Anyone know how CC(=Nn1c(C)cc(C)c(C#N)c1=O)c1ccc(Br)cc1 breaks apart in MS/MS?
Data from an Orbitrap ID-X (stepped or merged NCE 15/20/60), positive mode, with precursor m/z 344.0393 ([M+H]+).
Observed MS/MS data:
344.039 8
195.975 100
182.955 48
172.960 25
154.949 4
94.041 9
76.031 4
75.023 2
